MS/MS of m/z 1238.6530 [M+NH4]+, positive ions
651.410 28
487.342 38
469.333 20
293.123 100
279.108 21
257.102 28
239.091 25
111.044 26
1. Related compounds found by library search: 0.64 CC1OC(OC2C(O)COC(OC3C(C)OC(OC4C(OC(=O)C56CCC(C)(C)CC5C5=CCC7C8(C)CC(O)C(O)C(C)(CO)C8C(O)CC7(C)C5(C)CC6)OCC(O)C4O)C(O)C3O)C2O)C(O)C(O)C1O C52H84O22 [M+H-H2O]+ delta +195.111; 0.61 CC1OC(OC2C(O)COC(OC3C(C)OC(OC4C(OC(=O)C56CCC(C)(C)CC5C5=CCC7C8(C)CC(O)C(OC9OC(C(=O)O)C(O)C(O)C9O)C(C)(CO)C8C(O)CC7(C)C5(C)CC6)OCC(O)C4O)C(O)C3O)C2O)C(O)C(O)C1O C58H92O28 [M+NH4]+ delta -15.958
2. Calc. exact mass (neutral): 1220.6190
3. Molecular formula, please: C59H96O26
4. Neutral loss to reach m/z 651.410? C23H41NO16
5. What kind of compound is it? Prenol lipids / Terpene glycosides
6. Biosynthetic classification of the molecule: Terpenoids; Triterpenoids
7. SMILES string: CC1OC(OC2C(O)COC(OC3C(C)OC(OC4C(OC(=O)C56CCC(C)(C)CC5C5=CCC7C8(C)CC(O)C(OC9OC(C)C(O)C(O)C9O)C(C)(CO)C8CCC7(C)C5(C)CC6O)OC(C)C(O)C4O)C(O)C3O)C2O)C(O)C(O)C1O
8. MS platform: Orbitrap ID-X
9. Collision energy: NCE 15%
